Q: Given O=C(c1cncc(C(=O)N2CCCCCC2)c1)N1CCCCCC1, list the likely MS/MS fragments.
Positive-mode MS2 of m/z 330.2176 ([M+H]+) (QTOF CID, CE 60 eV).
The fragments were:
65.0386:4[C5H5+] 78.0337:12[C5H4N+] 79.0180:10[C5H3O+] 80.0493:6[C5H6N+] 98.0967:100[C6H12N+] 106.0291:21[C6H4NO+] 107.0131:23 108.0447:21[C6H6NO+] 134.0242:34[C7H4NO2+] 136.0400:30[C7H6NO2+] 136.1126:53 176.1076:6
